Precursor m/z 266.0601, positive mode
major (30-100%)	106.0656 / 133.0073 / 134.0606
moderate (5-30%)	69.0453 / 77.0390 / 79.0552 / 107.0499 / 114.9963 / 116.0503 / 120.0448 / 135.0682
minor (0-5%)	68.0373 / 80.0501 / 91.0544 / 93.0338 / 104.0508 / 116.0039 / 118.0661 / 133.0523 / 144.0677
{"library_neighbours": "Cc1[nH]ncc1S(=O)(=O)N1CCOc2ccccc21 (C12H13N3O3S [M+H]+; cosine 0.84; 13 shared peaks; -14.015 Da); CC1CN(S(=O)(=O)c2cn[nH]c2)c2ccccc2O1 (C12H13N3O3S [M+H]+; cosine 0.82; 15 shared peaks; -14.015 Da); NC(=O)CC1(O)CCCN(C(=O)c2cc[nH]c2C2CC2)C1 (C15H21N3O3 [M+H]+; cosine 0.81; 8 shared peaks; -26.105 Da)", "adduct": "[M+H]+", "neutral_mass": "265.0521", "candidate_formulas": "C11H11N3O3S (+2.7 ppm), C16H8FNO2 (-4.1 ppm), C10H13ClFNO4 (+4.2 ppm), C12H4FN7 (+6.0 ppm), C11H14ClF2NS (+9.3 ppm); 34 CHNOPSFCl formulas within 10 ppm", "formula": "C11H11N3O3S", "precursor_ion": "C11H12N3O3S+", "fragments": "134.0606 C8H8NO+; 133.0073 C3H5N2O2S+; 106.0656 C7H8N+", "smiles": "c1ccc2c(c1)OCCN2S(=O)(=O)c1cn[nH]c1", "name": "4-(1H-pyrazole-4-sulfonyl)-3,4-dihydro-2H-1,4-benzoxazine", "instrument": "Bruker timsTOF Pro 2", "collision_energy": "40 eV", "ccs": "158.6"}
